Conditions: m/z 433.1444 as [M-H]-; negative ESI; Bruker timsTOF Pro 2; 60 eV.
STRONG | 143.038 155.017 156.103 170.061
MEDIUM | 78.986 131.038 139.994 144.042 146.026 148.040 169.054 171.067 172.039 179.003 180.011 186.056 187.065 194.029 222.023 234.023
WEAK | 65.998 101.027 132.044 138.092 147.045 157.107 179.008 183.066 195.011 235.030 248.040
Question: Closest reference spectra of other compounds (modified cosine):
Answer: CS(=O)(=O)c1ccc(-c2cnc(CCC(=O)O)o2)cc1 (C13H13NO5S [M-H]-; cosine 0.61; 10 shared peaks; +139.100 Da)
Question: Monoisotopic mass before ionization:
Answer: 434.1512
Question: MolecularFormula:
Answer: C21H26N2O6S
Question: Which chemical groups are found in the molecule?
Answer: carboxylic acid, amide, sulfone, benzene ring, piperidine
Question: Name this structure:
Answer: 3-(1-{3-[5-(4-methanesulfonylphenyl)-1,3-oxazol-2-yl]propanoyl}piperidin-3-yl)propanoic acid
Question: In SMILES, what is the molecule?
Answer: CS(=O)(=O)c1ccc(-c2cnc(CCC(=O)N3CCCC(CCC(=O)O)C3)o2)cc1
